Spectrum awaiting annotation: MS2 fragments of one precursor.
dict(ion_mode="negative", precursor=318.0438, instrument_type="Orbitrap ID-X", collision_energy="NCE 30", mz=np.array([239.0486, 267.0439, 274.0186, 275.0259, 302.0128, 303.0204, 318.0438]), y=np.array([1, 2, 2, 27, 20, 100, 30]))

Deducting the [M-H]- adduct from the precursor gives 318.0438 + 1.0073 = 319.0511 Da.
Q: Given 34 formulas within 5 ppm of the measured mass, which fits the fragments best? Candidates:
C14H11FN3O3P -3.5 ppm, 100%
C8H19ClN3O4PS -3.7 ppm, 100%
C15H11ClFN3O2 -4.1 ppm, 100%
C9H19Cl2N3O3S -4.2 ppm, 100%
The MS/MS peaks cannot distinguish C15H11ClFN3O2 from C14H11FN3O3P. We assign C15H11ClFN3O2 (-4.1 ppm error, RDBE 11).
The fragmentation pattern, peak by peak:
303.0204 C14H7ClFN3O2-, loss of a methyl radical (CH3)
302.0128 C14H6ClFN3O2-, loss of CH4
The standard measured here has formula C15H11ClFN3O2 and structure COc1cc2ncnc(Nc3ccc(F)c(Cl)c3)c2cc1O.
State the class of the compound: Benzodiazines
